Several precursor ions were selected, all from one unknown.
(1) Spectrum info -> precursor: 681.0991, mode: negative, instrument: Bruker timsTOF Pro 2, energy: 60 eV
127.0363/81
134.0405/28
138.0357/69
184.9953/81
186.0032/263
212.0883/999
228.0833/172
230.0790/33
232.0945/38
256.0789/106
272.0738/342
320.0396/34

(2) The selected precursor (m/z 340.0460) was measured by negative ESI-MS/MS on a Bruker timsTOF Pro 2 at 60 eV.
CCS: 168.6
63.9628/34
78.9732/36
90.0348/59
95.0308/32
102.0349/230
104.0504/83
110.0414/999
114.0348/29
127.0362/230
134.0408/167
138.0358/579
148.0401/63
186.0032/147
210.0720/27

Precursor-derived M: 341.0532 from 681.0991 as [2M-H]-, 341.0533 from 340.0460 as [M-H]-.
What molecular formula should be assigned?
C15H13F2NO4S
Main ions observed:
from the [2M-H]- precursor, 186.0032 C7H5FNO2S-, 127.0363 C7H5F2-
Structural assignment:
O=C(O)c1cccc(CNS(=O)(=O)Cc2c(F)cccc2F)c1
